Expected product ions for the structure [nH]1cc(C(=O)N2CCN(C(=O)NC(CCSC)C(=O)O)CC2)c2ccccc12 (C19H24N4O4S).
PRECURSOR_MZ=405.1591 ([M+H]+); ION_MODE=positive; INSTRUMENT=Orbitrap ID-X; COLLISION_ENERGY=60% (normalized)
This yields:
144.044:100 87.091:31[C4H11N2+] 113.070:28[C5H9N2O+] 116.049:6[C8H6N+] 85.076:5[C4H9N2+] 70.065:4[C4H8N+] 71.060:4[C3H7N2+]
